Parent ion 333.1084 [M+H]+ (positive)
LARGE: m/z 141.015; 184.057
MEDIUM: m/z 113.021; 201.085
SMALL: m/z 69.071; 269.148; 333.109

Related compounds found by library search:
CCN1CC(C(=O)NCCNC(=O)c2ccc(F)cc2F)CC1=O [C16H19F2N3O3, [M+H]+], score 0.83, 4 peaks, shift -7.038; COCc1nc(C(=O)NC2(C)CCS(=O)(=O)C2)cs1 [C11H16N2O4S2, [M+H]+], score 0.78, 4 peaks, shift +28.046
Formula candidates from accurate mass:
C8H18ClFN6O5 (0.0 ppm), C14H18F2N2O3S (+1.5 ppm), C14H18F6S (-6.7 ppm); 79 CHNOPSFCl formulas within 10 ppm
Elemental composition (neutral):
C14H18F2N2O3S
Annotate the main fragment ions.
184.057 C9H8F2NO+, 141.015 C7H3F2O+, 113.021 C6H3F2+
What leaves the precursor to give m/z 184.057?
C5H11NO2S
Degrees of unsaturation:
6
Structure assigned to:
2,6-difluoro-N-[2-(3-methylcyclobutanesulfonamido)ethyl]benzamide
Predicted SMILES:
C(=O)(NCCNS(=O)(=O)C1CC(C)C1)c1c(F)cccc1F
MS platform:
Bruker timsTOF Pro 2
Collision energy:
stepped 20/40/60 eV
CCS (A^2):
171.1
